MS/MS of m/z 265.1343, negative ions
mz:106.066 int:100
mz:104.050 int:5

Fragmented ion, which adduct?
[M-H]-
Monoisotopic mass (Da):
266.1419
Which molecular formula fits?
C17H18N2O
Top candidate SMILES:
Cc1ccc(NC(=O)NC2CCc3ccccc32)cc1
Which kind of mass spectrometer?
Bruker timsTOF Pro 2
Collision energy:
40 eV
Collision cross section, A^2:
172.5
